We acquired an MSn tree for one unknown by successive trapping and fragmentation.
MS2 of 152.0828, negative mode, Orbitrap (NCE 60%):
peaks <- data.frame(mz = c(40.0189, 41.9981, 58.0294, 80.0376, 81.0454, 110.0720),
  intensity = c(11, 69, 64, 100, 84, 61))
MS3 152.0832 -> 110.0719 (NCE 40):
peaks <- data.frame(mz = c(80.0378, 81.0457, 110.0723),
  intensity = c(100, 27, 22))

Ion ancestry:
C7H10N3O- -(C2H2O)-> C5H8N3-
ADDUCT	[M-H]-
FORMULA	C7H11N3O
SMILES	CC(=O)NCCc1cnc[nH]1
NAME	N-Acetylhistamine
